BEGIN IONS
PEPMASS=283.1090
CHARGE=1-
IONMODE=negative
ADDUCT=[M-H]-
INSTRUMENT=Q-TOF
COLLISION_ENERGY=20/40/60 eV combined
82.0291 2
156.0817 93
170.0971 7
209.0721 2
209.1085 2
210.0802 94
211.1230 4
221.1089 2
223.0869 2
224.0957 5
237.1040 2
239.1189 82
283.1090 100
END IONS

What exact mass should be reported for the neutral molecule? 284.1161. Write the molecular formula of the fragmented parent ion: C16H15N2O3-. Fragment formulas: 239.1189 C15H15N2O-; 224.0957 C14H12N2O-; 211.1230 C14H15N2-; 210.0802 C13H10N2O-; 156.0817 C11H10N-. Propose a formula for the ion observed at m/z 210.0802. C13H10N2O-. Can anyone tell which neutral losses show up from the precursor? CO2 (carbon dioxide) to 239.1189. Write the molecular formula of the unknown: C16H16N2O3. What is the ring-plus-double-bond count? 10. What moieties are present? carboxylic acid; amide; benzene ring; pyridine. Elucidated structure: Cc1ccc2nc(C)c(C(=O)NC3(C(=O)O)CC3)cc2c1.
